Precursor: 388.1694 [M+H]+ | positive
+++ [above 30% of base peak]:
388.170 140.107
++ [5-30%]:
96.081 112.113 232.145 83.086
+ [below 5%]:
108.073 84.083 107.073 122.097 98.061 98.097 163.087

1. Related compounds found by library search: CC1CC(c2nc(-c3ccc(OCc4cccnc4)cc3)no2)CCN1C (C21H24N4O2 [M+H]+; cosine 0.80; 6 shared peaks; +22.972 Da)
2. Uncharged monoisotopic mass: 387.1617
3. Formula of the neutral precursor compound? C20H25N3O3S
4. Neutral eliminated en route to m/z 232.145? C7H8O2S
5. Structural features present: amide, tertiary amine, aniline nitrogen, sulfonamide, benzene ring, piperidine
6. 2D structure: CC1CC(C(=O)Nc2cccc(NS(=O)(=O)c3ccccc3)c2)CCN1C
7. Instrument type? Bruker timsTOF Pro 2
8. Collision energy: 20/40/60 eV combined
9. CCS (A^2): 193.2
